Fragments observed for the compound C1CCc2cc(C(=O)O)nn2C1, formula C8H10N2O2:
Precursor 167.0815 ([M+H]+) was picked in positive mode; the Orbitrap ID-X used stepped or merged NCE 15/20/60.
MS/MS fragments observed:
167.0816(100) C8H11N2O2+;149.0709(54) C8H9N2O+;79.0176(14);95.0489(13);53.0020(12);91.0540(8);77.0383(6);51.0228(5)
65.0383(4)
